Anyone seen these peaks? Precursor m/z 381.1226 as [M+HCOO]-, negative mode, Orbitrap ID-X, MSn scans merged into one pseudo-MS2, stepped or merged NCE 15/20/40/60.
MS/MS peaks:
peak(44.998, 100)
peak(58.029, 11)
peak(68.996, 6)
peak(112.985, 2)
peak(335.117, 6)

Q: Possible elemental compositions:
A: C16H13FN8 (-1.0 ppm), C17H21ClN2O3 (+1.0 ppm), C13H22F2N4S2 (-3.0 ppm), C9H19F3N4O6 (-3.8 ppm); 32 CHNOPSFCl formulas within 5 ppm
Q: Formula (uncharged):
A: C17H21ClN2O3
Q: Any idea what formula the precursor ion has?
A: C18H22ClN2O5-
Q: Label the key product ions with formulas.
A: 335.117 C17H20ClN2O3-, 58.029 C2H4NO-
Q: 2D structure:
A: CC(=O)NC(CC(=O)N1CCOCC12CC2)c1ccc(Cl)cc1
